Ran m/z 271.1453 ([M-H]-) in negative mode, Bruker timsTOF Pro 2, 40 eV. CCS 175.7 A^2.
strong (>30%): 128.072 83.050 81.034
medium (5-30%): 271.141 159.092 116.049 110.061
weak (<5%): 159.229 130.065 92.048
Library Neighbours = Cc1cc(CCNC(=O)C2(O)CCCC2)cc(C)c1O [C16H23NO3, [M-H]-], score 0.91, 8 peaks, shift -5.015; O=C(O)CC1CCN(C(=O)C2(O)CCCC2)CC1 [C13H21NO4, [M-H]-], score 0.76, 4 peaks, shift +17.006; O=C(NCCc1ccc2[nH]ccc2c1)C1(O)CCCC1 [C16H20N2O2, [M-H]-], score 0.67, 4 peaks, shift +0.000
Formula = C16H20N2O2
Fragments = 128.072 C6H10NO2-, 83.050 C5H7O-, 81.034 C5H5O-
Groups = amide; alcohol; benzene ring; indole
Smiles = O=C(NCCc1c[nH]c2ccccc12)C1(O)CCCC1
Name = 1-hydroxy-N-[2-(1H-indol-3-yl)ethyl]cyclopentane-1-carboxamide
